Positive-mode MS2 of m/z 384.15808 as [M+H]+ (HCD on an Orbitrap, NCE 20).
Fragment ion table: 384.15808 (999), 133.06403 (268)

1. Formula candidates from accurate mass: C15H27FNO7P (-0.3 ppm), C20H22ClN5O (-1.3 ppm), C12H25F4N3O4S (+1.6 ppm); 48 CHNOPSFCl formulas within 5 ppm
2. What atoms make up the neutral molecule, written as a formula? C20H22ClN5O
3. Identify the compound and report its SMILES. c1(C(=O)N2CCCN(c3nnc4ccc(Cl)cn34)CC2)ccc(CC)cc1
4. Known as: 1-{6-CHLORO-[1,2,4]TRIAZOLO[4,3-A]PYRIDIN-3-YL}-4-(4-ETHYLBENZOYL)-1,4-DIAZEPANE
